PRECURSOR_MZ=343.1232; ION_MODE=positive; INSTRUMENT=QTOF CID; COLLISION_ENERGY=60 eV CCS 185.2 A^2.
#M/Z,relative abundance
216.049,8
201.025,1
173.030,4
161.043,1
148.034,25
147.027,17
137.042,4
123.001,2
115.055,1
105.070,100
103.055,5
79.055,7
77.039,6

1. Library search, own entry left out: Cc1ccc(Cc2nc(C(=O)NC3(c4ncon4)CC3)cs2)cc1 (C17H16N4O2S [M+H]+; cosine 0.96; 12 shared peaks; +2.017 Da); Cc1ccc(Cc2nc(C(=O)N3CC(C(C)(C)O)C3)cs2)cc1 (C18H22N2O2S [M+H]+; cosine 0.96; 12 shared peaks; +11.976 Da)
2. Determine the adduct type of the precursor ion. [M+H]+
3. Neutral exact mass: 342.1150
4. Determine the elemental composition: C17H18N4O2S
5. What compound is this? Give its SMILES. c1sc(Cc2ccc(C)cc2)nc1C(=O)NC(C)(C)c1ncon1
